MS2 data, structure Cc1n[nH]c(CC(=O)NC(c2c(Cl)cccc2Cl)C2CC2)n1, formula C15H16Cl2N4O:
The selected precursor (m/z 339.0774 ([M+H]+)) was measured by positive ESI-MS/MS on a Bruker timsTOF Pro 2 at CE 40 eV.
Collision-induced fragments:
strong (>30%): 129.070 [C10H9+] 163.032 [C10H8Cl+] 164.039 [C10H9Cl+]
medium (5-30%): 96.056 [C4H6N3+] 124.051 [C5H6N3O+] 127.055 [C10H7+] 128.062 [C10H8+] 158.977 [C7H5Cl2+] 199.008 [C10H9Cl2+]
weak (<5%): 170.977 [C8H5Cl2+]
